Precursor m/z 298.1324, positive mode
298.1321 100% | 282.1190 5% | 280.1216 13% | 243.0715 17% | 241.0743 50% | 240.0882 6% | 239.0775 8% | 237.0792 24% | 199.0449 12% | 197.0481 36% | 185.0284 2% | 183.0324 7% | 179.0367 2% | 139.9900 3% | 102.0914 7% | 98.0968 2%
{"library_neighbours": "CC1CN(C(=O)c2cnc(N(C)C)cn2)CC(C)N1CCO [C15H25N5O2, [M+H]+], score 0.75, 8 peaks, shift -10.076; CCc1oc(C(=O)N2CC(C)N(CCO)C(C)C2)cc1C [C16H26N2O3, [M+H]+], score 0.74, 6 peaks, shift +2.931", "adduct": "[M+H]+", "neutral_mass": "297.1244", "formula": "C14H20ClN3O2", "fragments": "280.1216 C14H19ClN3O+; 241.0743 C11H14ClN2O2+; 237.0792 C12H14ClN2O+; 197.0481 C9H10ClN2O+; 183.0324 C8H8ClN2O+", "smiles": "CC1CN(C(=O)c2ccc(Cl)cn2)CC(C)N1CCO", "instrument": "Bruker timsTOF Pro 2", "collision_energy": "20 eV", "ccs": "169.6"}
